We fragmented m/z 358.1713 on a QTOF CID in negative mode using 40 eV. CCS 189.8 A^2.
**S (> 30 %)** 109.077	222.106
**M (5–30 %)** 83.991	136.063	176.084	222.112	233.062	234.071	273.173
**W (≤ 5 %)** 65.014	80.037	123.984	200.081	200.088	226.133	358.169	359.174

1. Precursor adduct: [M-H]-
2. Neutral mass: 359.1780
3. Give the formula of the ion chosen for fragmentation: C18H24N5OS-
4. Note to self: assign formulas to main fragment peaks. 273.173 C15H21N4O-, 234.071 C11H12N3OS-, 233.062 C11H11N3OS-, 222.106 C11H16N3S-, 176.084 C9H10N3O-, 109.077 C6H9N2-, 83.991 C3H2NS-, 65.014 C3HN2-
5. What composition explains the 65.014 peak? C3HN2-
6. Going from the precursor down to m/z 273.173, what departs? C3H3NS
7. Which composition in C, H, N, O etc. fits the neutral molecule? C18H25N5OS
8. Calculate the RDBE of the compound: 9
9. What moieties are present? amide, secondary amine, piperidine, pyrazole, thiazole
10. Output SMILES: CCCc1cc(C(=O)N(Cc2nccs2)C2CC23CCNCC3)[nH]n1
